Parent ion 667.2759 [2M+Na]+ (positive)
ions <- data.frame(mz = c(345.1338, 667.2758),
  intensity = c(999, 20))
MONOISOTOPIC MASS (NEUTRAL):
322.1430
Elemental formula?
C18H18N4O2
MS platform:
Bruker timsTOF Pro 2
Which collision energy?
20/40/60 eV combined
CCS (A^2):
247.8
